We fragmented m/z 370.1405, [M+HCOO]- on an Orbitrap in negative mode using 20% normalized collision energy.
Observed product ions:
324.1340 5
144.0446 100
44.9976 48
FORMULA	C18H19N3O3
FRAGMENTS	324.1340 C18H18N3O3-
SMILES	Cn1cccc1C(O)CCNC(=O)c1cc(-c2ccccc2)on1
